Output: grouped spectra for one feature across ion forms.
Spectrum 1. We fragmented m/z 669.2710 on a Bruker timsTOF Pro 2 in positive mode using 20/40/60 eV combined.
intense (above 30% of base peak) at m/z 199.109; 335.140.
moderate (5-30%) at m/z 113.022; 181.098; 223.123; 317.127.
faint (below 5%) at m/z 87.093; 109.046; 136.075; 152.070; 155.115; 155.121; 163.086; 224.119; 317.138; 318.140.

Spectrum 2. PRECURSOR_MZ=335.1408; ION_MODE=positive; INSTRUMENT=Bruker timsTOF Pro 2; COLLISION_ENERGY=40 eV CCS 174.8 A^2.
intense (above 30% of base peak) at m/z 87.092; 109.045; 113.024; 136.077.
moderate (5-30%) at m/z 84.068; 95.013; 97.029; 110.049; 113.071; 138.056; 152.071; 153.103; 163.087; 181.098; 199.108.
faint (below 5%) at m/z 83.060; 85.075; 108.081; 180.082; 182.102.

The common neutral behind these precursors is 334.1319 from 669.2710 as [2M+H]+, 334.1335 from 335.1408 as [M+H]+.
Question: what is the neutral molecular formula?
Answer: C17H19FN2O4
Question: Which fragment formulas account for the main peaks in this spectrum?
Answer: from the [2M+H]+ precursor, 335.140 C17H20FN2O4+, 223.123 C15H15N2+, 181.098 C9H13N2O2+, 113.022 C5H5O3+, 87.093 C4H11N2+
Question: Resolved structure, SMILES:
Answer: O=C(Cc1ccccc1F)N1CCN(C(=O)C2(C(=O)O)CC2)CC1
